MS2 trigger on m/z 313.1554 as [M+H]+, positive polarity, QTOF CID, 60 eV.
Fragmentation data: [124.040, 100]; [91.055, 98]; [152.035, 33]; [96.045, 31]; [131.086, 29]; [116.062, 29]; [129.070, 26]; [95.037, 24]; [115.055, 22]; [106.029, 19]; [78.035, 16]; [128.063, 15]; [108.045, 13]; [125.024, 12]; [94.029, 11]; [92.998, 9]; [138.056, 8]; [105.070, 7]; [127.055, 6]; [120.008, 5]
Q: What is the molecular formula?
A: C18H20N2O3
Q: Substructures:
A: amide, methoxy, benzene ring, pyridine
Q: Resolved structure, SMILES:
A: COc1cc(=O)[nH]cc1C(=O)N(C)CC1CCc2ccccc21
